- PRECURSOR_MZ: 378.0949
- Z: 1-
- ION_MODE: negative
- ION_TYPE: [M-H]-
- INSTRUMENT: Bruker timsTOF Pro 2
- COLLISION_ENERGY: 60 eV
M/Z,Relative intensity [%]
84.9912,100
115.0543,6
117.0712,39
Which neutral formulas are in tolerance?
C14H19F2N3O5S (+2.2 ppm), C19H16F3NO4 (-2.5 ppm), C15H26NO4PS2 (-5.0 ppm), C15H20F2NO6P (+6.7 ppm); 133 CHNOPSFCl formulas within 10 ppm
Molecular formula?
C19H16F3NO4
Rings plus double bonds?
11
Annotation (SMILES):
O=C(O)C1CN(C(=O)c2ccccc2OC(F)(F)F)CC1c1ccccc1
Identity:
rac-(3R,4R)-4-phenyl-1-[2-(trifluoromethoxy)benzoyl]pyrrolidine-3-carboxylic acid
